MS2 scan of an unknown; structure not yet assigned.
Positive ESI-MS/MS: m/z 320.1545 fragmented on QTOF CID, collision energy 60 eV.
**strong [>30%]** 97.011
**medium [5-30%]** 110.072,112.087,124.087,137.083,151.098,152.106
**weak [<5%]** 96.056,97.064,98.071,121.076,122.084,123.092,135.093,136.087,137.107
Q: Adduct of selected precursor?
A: [M+H]+
Q: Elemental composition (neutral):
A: C15H21N5OS
Q: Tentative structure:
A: CCc1nnc2n1CCN(CC(=O)N(C)Cc1cccs1)C2
Q: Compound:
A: 2-{3-ethyl-5H,6H,7H,8H-[1,2,4]triazolo[4,3-a]pyrazin-7-yl}-N-methyl-N-[(thiophen-2-yl)methyl]acetamide
